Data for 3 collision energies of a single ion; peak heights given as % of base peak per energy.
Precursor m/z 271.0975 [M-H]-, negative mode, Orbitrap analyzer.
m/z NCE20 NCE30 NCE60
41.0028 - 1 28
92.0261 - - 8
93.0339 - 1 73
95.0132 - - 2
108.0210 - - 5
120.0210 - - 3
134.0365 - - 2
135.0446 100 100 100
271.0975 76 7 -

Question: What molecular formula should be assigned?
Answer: C16H16O4
Question: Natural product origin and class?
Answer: Shikimates and Phenylpropanoids / Flavonoids
Question: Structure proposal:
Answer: COc1cc(O)ccc1CCC(=O)c1ccc(O)cc1
Question: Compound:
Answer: Loureirin C
